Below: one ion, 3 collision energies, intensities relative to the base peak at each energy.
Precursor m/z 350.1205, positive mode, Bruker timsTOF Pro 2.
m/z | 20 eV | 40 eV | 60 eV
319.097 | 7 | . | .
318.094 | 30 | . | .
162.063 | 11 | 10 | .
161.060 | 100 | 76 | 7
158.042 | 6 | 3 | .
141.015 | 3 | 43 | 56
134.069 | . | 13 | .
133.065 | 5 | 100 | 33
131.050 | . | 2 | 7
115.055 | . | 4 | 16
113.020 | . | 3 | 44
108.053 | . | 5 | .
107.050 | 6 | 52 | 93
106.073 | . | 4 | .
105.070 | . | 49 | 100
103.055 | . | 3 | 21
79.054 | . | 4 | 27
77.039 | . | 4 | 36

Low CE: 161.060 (C10H9O2+) most intense. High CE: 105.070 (C8H9+) most intense.
- Which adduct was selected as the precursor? [M+H]+
- Composition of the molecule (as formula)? C18H17F2NO4
- Write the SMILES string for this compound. c1c(C(=O)NCC(Cc2ccc(O)cc2)C(=O)OC)ccc(F)c1F
